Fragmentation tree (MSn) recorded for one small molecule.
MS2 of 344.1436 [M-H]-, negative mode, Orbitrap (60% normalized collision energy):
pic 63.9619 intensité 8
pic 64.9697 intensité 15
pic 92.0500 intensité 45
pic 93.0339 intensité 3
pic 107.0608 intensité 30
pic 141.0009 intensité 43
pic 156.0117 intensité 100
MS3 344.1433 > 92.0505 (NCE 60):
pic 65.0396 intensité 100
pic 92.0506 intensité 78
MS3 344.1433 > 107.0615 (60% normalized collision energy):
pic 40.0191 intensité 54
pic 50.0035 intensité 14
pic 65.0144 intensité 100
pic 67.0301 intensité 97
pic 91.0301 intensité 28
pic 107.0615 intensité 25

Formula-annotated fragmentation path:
C18H22N3O2S- -(C12H16N2O2S)-> C6H6N-
C18H22N3O2S- -(C12H15NO2S)-> C6H7N2-
- What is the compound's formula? C18H23N3O2S
- Proposed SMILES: Cc1cc(N2CCC(CNS(=O)(=O)c3ccccc3)CC2)ccn1
